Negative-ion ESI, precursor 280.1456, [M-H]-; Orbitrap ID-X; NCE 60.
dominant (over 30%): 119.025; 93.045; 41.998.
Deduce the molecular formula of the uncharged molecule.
C17H19N3O
Telltale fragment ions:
41.998 = cyanate
Molecular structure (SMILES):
O=C(Nc1ccncc1)N1CCC(Cc2ccccc2)C1
